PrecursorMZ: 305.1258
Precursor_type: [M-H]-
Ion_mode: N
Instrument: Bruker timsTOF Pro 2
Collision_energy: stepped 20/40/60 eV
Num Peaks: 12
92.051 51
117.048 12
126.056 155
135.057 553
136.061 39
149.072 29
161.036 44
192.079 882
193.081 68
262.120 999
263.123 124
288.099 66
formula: C14H18N4O4
name: N-[({3-[(carbamoylamino)carbonyl]phenyl}carbamoyl)methyl]butanamide
smiles: CCCC(=O)NCC(=O)Nc1cccc(C(=O)NC(N)=O)c1
